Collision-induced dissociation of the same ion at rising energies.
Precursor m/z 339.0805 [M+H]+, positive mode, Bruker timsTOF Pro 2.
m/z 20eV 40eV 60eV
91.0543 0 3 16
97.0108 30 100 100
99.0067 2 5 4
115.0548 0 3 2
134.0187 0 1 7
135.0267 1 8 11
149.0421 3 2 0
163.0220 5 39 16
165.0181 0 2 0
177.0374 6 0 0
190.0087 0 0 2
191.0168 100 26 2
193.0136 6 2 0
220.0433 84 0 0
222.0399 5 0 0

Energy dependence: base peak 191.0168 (C10H7O2S+) at low CE -> 97.0108 (C5H5S+) at high CE.
1. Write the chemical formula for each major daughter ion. 220.0433 C11H10NO2S+, 191.0168 C10H7O2S+, 97.0108 C5H5S+, 91.0543 C7H7+
2. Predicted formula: C18H14N2O3S
3. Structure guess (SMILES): N#Cc1cccc(OCc2ccoc2C(=O)NCc2ccsc2)c1
